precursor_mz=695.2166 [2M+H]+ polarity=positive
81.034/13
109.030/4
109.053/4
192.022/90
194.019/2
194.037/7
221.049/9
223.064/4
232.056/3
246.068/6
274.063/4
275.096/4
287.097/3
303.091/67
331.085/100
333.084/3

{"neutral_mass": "347.1037", "formula": "C17H18ClN3O3", "smiles": "CN(C(=O)c1ccc(CN)o1)C1CCN(c2ccccc2Cl)C1=O", "instrument": "Bruker timsTOF Pro 2", "collision_energy": "60 eV", "ccs": "250.5"}
